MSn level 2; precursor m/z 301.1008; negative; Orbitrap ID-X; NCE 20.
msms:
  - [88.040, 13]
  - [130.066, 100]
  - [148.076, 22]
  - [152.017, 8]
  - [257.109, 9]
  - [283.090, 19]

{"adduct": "[M-H]-", "formula": "C16H18N2O2S", "precursor_ion": "C16H17N2O2S-", "neutral_losses": "H2O (water) to 283.090", "groups": "alcohol, urea, benzene ring, thiophene", "smiles": "Cc1ccc(CNC(=O)NC2c3ccccc3CC2O)s1"}
